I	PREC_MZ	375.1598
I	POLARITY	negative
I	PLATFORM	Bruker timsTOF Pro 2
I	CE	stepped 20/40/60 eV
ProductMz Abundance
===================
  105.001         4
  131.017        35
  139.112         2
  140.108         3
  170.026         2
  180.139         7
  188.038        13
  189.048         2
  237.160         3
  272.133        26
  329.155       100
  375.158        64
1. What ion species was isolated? [M+HCOO]-
2. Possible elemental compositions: C15H26N2O4S (+0.8 ppm), C14H24FN4O2P (-1.5 ppm), C16H27FN2S2 (+4.9 ppm); 45 CHNOPSFCl formulas within 10 ppm
3. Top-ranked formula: C15H26N2O4S
4. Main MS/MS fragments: 329.155 C15H25N2O4S-; 272.133 C13H22NO3S-; 188.038 C7H10NO3S-; 180.139 C11H18NO-; 131.017 C5H7O2S-
5. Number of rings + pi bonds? 4
6. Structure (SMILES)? CNC(=O)CC1CS(=O)(=O)CCN1C(=O)CC1(C)CCCC1
